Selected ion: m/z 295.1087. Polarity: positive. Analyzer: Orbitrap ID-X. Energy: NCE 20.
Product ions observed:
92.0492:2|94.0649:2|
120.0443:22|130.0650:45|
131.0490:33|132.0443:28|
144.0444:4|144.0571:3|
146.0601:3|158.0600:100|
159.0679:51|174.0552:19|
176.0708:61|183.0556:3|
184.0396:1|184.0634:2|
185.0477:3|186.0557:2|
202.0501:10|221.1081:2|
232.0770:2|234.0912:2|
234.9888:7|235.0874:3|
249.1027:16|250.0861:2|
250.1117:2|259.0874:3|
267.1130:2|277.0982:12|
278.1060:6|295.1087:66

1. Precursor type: [M+H]+
2. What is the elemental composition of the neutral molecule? C17H14N2O3
3. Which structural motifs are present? amide, benzene ring
4. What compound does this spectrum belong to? PHCCC
5. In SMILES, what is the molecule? O=C(Nc1ccccc1)C12CC1C(=NO)c1ccccc1O2
